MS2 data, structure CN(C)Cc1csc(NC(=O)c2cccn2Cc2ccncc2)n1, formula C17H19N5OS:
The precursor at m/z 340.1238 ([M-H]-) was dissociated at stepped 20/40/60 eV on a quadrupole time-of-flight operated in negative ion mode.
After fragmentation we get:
157.0766:6 [C10H9N2-]
182.0728:14 [C11H8N3-]
202.0440:52 [C10H8N3S-]
225.0784:48
262.0861:17
280.0420:5
295.0669:34 [C15H11N4OS-]
306.1321:3
340.1233:100 [C17H18N5OS-]
CCS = 184.0
